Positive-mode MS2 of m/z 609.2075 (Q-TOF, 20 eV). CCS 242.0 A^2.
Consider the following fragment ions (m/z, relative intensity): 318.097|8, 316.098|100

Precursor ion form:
[2M+Na]+
Monoisotopic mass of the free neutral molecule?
293.1086
Deduce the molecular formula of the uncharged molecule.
C15H19NO3S
Determine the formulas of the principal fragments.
316.098 C15H19NNaO3S+
